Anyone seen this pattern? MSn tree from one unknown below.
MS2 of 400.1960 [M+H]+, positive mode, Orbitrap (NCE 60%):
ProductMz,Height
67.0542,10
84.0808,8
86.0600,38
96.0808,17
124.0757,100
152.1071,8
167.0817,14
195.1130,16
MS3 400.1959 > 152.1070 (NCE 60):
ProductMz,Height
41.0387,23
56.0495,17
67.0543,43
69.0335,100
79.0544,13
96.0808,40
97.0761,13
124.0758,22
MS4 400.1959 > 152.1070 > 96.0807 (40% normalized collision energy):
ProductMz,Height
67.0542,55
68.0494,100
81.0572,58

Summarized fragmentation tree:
C18H25F3N5O2+ -(C9H11F3N4O)-> C9H14NO+ -(C3H4O)-> C6H10N+
{"formula": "C18H24F3N5O2", "smiles": "C(n1cc(NC(=O)N2CCC(N3CCCC3=O)CC2)c(C2CC2)n1)C(F)(F)F"}
